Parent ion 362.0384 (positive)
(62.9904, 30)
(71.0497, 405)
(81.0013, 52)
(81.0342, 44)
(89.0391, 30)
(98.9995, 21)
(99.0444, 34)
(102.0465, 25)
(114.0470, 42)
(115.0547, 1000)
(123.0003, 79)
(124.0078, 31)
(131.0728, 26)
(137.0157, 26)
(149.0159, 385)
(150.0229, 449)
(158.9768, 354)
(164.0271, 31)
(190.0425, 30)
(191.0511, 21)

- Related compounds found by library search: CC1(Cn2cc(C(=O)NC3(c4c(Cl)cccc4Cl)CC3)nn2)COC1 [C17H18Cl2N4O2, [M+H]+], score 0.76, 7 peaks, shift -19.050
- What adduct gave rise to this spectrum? [M+H]+
- What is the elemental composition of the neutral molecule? C15H17Cl2NO3S
- Fragmentation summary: 158.9768 C7H5Cl2+; 150.0229 C4H8NO3S+; 149.0159 C9H6Cl+; 123.0003 C7H4Cl+; 115.0547 C9H7+; 114.0470 C9H6+; 81.0342 C5H5O+; 81.0013 CH5O2S+
- Loss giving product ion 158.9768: C8H13NO3S
- Structural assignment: CS(=O)(=O)C1(C(=O)NC2CC2c2ccc(Cl)cc2Cl)CCC1
- Instrument: Bruker timsTOF Pro 2
- Which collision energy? 60 eV
- Collision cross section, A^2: 180.9
